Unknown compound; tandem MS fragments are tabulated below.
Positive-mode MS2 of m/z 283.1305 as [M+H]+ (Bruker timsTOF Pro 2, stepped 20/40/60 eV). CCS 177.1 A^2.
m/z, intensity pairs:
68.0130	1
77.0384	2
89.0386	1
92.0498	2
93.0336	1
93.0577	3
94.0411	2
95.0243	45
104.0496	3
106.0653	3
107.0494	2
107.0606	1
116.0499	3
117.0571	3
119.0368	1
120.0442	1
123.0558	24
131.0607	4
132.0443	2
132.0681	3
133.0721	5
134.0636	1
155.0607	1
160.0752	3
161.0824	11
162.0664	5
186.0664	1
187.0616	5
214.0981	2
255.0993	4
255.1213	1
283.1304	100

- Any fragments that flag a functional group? 77.0384 = phenyl
- Give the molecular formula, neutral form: C14H14N6O
- Determine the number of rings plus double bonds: 11
- Can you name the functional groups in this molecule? amide; benzene ring; pyrazole
- Annotated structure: CCn1cc(C(=O)Nc2ccc(-n3ccnn3)cc2)cn1
